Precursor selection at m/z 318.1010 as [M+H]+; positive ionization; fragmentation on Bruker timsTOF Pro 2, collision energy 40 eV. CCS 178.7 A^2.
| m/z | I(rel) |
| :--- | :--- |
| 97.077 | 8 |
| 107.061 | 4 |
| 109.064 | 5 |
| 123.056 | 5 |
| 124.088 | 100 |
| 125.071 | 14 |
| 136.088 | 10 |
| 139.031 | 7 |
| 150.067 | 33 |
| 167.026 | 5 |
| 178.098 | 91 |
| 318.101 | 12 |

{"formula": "C16H16ClN3O2", "smiles": "CCc1ncc(NC(=O)C2COc3ccc(Cl)cc3C2)cn1"}
